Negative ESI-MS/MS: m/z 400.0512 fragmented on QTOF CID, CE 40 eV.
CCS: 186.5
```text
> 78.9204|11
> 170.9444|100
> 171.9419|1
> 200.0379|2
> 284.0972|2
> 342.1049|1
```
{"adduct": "[M+HCOO]-", "formula": "C14H18BrN3O3", "groups": "lactam, urea, benzene ring, piperazine, aryl bromide", "smiles": "CC(CNC(=O)N1CCNC(=O)C1)Oc1ccccc1Br"}
